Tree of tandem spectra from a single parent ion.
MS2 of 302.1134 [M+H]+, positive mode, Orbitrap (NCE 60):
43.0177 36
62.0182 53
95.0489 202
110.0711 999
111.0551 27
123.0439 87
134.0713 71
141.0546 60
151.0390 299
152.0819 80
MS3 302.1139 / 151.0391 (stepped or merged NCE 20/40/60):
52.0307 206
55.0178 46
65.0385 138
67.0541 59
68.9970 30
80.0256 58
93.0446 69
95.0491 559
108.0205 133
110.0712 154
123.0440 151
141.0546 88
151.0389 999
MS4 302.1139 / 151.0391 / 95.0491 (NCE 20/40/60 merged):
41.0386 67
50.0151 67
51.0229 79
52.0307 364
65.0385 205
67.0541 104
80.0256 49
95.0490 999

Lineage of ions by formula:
C15H16N3O4+, minus C7H9N3O gives C8H7O3+, minus C2O2 gives C6H7O+
{"formula": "C15H15N3O4", "smiles": "COc1ccc(Oc2ncccc2NC(C)=O)c(C(N)=O)c1", "name": "2-{[3-(acetylamino)-2-pyridinyl]oxy}-5-methoxybenzamide"}
